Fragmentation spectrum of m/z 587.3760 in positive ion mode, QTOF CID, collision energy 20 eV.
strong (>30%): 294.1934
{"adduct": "[2M+H]+", "formula": "C14H23N5O2", "groups": "amide, alcohol, tertiary amine, piperazine", "smiles": "CC(O)C(=O)N1CCN(Cc2nnc3n2CCCC3)CC1"}
